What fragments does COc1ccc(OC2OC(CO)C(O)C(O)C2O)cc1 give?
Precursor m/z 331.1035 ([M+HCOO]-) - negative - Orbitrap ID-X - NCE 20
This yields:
# TALL, > 30 %
44.998 [CHO2-]
# MEDIUM, 5–30 %
161.046 [C6H9O5-]
# SHORT, ≤ 5 %
101.024 [C4H5O3-], 113.024 [C5H5O3-], 285.099 [C13H17O7-]
